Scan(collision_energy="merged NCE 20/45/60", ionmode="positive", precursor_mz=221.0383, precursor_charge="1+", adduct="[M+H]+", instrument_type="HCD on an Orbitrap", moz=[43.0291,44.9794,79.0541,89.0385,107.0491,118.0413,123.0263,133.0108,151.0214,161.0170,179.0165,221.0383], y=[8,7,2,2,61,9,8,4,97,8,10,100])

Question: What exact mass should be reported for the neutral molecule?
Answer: 220.0306
Question: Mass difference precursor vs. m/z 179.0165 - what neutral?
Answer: CH2N2
Question: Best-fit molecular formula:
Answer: C10H8N2O2S
Question: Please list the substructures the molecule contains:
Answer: phenol, thioether, benzene ring
Question: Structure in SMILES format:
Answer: NC1=NC(=O)C(=Cc2ccc(O)cc2)S1
